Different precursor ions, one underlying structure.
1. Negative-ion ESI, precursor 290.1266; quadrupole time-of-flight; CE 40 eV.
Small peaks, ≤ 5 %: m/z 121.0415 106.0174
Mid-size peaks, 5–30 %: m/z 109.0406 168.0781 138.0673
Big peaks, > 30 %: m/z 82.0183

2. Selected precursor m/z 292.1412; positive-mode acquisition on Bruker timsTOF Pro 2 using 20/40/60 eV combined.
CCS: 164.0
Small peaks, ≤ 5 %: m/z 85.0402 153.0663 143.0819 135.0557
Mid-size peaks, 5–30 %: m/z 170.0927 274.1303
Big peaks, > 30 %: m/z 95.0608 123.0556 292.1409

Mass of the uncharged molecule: 291.1339 from 290.1266 as [M-H]-, 291.1339 from 292.1412 as [M+H]+.
Question: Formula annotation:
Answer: C13H17N5O3
Question: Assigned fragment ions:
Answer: from the [M+H]+ precursor, 274.1303 C13H16N5O2+; 170.0927 C7H12N3O2+; 123.0556 C6H7N2O+; 95.0608 C5H7N2+
Question: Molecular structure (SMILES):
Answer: n1c(CC(=O)NC2COCC2Oc2cn[nH]c2)ccn1C
Question: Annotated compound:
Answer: 2-(1-methyl-1H-pyrazol-3-yl)-N-[(3S,4S)-4-(1H-pyrazol-4-yloxy)oxolan-3-yl]acetamide
